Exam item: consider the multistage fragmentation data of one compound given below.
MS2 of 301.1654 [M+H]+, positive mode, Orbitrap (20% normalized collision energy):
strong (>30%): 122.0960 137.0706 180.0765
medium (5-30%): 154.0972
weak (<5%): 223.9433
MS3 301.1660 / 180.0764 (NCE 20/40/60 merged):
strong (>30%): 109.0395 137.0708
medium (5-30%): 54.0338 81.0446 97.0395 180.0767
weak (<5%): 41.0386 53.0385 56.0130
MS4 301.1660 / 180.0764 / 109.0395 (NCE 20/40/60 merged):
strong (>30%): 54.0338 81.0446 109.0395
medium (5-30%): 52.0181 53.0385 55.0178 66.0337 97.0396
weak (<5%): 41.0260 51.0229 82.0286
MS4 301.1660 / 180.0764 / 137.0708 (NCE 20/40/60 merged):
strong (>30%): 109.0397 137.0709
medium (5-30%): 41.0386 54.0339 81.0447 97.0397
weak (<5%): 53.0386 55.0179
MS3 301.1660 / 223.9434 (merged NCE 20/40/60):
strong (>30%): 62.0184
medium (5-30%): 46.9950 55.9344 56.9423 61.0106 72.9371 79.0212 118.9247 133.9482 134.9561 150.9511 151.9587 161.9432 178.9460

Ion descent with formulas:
C16H21N4O2+, minus C8H11N gives C8H10N3O2+, minus C3H5NO gives C5H5N2O+
C16H21N4O2+, minus C8H11N gives C8H10N3O2+, minus CHNO gives C7H9N2O+
1. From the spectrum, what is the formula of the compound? C16H20N4O2
2. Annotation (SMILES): Cc1ccc(NC(=O)NCCCn2ncccc2=O)c(C)c1
